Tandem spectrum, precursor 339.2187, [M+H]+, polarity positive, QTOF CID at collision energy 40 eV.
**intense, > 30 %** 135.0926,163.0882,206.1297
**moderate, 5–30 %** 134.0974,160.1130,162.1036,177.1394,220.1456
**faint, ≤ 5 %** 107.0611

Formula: C20H26N4O. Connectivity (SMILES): CN1CCN(C(=O)Cc2n[nH]c3c2CCCC3)C(c2ccccc2)C1.
